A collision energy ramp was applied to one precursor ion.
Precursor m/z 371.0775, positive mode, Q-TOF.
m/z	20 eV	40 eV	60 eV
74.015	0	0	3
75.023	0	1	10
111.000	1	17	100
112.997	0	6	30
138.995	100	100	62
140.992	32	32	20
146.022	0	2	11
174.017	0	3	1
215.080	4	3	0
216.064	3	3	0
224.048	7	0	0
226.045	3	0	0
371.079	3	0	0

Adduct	[M+H]+
Fragments	146.022 C6H3F3N+, 138.995 C7H4ClO+
Formula	C17H14ClF3N2O2
Smiles	O=C(CCCNC(=O)c1ccc(Cl)cc1)Nc1ccc(F)c(F)c1F
